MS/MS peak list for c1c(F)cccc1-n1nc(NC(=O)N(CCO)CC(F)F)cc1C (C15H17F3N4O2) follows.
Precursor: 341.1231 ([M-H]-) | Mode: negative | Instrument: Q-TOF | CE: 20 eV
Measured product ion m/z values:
MINOR: 190.086 / 214.066 / 216.089 / 301.112 [C15H14FN4O2-]
INTERMEDIATE: 84.044 [C4H6NO-] / 110.023 / 190.080 / 302.111
DOMINANT: 216.057 [C11H7FN3O-] / 321.118 [C15H15F2N4O2-]
